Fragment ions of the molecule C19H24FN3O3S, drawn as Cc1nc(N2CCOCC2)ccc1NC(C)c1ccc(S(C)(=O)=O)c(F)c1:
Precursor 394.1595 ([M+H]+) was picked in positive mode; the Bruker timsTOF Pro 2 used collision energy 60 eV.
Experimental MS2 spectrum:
106.0532(17)
135.0802(96)
147.0813(19)
148.0874(100) [C8H10N3+]
149.0950(23)
162.1031(16) [C9H12N3+]
192.1138(21)
193.1214(59)
